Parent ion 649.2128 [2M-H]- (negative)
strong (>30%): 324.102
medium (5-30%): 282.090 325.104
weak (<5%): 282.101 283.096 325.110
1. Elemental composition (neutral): C14H19N3O4S
2. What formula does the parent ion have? C28H37N6O8S2-
3. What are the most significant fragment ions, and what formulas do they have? 324.102 C14H18N3O4S-
4. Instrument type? Bruker timsTOF Pro 2
5. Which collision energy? 40 eV
6. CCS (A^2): 232.0
